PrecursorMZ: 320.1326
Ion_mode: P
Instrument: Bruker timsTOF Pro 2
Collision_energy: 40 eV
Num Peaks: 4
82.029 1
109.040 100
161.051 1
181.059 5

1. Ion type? [M+H]+
2. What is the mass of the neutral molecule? 319.1245
3. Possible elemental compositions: C14H22FNO4S (-0.1 ppm), C15H15F2N5O (+2.7 ppm), C11H20F3NO6 (+3.3 ppm), C11H24Cl2FN3O2 (+7.4 ppm); 39 CHNOPSFCl formulas within 10 ppm
4. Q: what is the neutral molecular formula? C15H15F2N5O
5. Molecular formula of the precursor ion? C15H16F2N5O+
6. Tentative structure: CN(Cc1nc2ccccc2n1C(F)F)C(=O)c1cnn(C)c1
